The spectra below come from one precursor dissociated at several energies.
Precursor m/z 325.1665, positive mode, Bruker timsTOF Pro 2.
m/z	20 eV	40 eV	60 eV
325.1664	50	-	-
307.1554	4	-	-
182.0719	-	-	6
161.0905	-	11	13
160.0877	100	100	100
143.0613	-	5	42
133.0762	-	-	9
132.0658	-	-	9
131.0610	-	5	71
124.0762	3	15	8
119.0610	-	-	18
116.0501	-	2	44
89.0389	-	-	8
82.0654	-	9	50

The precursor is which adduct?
[M+H]+
Which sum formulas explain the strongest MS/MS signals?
160.0877 C9H10N3+, 143.0613 C9H7N2+, 131.0610 C8H7N2+, 124.0762 C7H10NO+, 119.0610 C7H7N2+, 116.0501 C8H6N+, 82.0654 C5H8N+
Formula:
C18H20N4O2
Proposed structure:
Cc1noc(C)c1C(C)CC(=O)Nc1ccccc1-c1ncc[nH]1
Identify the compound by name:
3-(3,5-dimethyl-1,2-oxazol-4-yl)-N-[2-(1H-imidazol-2-yl)phenyl]butanamide
